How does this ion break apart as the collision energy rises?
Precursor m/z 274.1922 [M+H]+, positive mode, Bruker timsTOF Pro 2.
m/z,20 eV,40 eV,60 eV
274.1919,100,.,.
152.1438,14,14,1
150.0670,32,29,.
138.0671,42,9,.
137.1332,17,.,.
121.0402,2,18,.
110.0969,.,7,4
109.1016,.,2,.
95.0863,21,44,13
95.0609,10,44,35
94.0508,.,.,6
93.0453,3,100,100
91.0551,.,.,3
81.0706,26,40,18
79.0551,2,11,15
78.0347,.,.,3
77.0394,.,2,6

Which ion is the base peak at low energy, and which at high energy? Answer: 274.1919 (C16H24N3O+) and 93.0453 (C5H5N2+), respectively.
FORMULA	C16H23N3O
SMILES	Cc1nccc(C(=O)N2CCC(C)C3CCCCC32)n1
